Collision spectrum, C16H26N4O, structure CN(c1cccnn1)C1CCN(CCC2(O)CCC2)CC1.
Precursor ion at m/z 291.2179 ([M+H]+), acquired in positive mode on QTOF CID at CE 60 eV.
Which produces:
84.0810 100 C5H10N+
79.0540 63 C6H7+
96.0810 58 C6H10N+
81.0700 55 C6H9+
114.0924 41 C6H12NO+
112.1124 33 C7H14N+
77.0382 28 C6H5+
122.0713 27 C6H8N3+
71.0488 27 C4H7O+
147.0806 19
162.1025 17 C9H12N3+
82.0655 14 C5H8N+
Ion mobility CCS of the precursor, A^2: 165.8
